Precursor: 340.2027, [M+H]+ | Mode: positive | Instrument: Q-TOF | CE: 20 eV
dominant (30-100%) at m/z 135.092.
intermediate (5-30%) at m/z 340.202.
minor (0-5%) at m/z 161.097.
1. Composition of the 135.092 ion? C8H11N2+
2. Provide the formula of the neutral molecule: C20H25N3O2
3. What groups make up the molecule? amide, benzene ring, pyrazole
4. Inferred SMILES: Cn1ncc2c1CCCC2NC(=O)C1(c2ccccc2)CCOCC1
